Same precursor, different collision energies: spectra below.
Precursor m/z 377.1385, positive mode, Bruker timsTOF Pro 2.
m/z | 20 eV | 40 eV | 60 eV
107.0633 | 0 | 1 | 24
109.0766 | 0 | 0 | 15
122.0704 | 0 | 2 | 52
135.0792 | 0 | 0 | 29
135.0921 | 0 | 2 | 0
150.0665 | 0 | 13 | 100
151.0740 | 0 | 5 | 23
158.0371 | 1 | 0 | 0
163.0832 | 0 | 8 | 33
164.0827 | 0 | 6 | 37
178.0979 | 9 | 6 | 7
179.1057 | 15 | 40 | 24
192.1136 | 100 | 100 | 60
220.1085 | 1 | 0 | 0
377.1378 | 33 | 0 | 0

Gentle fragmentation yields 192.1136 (C10H14N3O+) as the main ion, while stronger fragmentation makes 150.0665 (C7H8N3O+) the main ion.
ADDUCT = [M+H]+
FORMULA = C18H21ClN4O3
SMILES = CCn1nc2c(cc1=O)CN(CC(=O)Nc1cc(Cl)ccc1OC)CC2
